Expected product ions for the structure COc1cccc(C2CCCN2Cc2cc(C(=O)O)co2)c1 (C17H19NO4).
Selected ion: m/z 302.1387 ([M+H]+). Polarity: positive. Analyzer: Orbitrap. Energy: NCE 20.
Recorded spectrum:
strong (>30%): 125.0233 302.1388
medium (5-30%): 159.0805 161.0961 176.1071 243.0653
weak (<5%): 267.1017
